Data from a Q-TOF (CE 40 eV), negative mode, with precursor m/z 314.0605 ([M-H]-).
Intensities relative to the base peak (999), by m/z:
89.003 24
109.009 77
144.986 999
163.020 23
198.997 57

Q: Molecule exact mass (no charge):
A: 315.0674
Q: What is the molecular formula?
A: C14H15ClFNO4
Q: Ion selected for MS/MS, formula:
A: C14H14ClFNO4-
Q: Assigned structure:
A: CC(Oc1ccc(F)cc1Cl)C(=O)N1CCCC1C(=O)O
